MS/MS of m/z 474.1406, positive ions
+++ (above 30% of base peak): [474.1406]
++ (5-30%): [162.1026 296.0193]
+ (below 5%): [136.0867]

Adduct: [M+H]+
Neutral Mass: 473.1333
Formula: C22H21F2N5O3S
Smiles: Nc1nccc(C2CCCN(C(=O)c3cccc(NS(=O)(=O)c4ccc(F)c(F)c4)c3)C2)n1
Instrument: Orbitrap ID-X
Collision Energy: 20% (normalized)
